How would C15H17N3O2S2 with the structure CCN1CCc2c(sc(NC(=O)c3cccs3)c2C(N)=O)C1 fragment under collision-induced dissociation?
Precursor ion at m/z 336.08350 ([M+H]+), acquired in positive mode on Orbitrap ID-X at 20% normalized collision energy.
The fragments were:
mz_array = np.array([58.06468,110.98946,151.03196,261.99899,279.02576,319.05703,336.08381])
intensity_array = np.array([100,10,3,17,54,10,5])
ion = ["C3H8N+","C5H3OS+","C7H7N2S+","C12H8NO2S2+","C12H11N2O2S2+","C15H15N2O2S2+","C15H18N3O2S2+"]
